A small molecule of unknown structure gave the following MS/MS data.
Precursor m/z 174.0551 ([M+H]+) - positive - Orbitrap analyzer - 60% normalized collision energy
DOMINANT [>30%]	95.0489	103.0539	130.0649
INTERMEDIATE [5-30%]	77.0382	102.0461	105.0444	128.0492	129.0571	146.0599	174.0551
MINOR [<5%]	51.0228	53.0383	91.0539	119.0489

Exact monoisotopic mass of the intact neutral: 173.0477. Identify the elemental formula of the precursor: C10H8NO2+. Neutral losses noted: CO (carbon monoxide) to 146.0599, CO2 (carbon dioxide) to 130.0649, CH2O2 (formic acid (or H2O + CO)) to 128.0492. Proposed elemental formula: C10H7NO2. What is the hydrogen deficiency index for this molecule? 8. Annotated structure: O=C(O)c1cccc2ncccc12. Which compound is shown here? Quinoline-5-carboxylic acid.
